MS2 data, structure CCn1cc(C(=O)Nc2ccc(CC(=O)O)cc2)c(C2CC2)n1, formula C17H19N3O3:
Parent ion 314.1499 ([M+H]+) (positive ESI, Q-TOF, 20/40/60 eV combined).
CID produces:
314.150 100 C17H20N3O3+
163.087 68 C9H11N2O+
80.050 29 C5H6N+
135.056 26 C7H7N2O+
135.093 22 C8H11N2+
107.061 20 C6H7N2+
137.108 9 C8H13N2+
108.045 7 C6H6NO+
